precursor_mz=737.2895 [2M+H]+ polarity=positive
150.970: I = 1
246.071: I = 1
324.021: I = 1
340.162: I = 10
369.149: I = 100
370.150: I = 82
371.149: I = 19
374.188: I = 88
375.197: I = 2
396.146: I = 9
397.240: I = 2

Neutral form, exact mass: 368.1404
Provide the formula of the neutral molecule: C20H21ClN4O
Which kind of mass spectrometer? Bruker timsTOF Pro 2
CE: 20/40/60 eV combined
CCS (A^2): 268.4
